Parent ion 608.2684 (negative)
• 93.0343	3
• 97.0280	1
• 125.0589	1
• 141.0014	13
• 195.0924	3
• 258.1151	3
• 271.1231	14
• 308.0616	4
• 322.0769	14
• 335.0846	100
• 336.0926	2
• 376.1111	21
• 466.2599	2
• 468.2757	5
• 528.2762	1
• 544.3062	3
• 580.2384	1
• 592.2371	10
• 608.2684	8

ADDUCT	[M-H]-
NEUTRAL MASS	609.2774
FORMULA	C35H39N5O3S
FRAGMENTS	592.2371 C34H34N5O3S-, 335.0846 C19H15N2O2S-, 141.0014 C6H5O2S-
SMILES	CCn1c(CCCc2ccc(-c3ccc(NS(=O)(=O)c4ccccc4)cn3)cc2)nn(Cc2ccc(C(C)(C)C)cc2)c1=O
INSTRUMENT	Orbitrap ID-X
COLLISION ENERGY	60% (normalized)
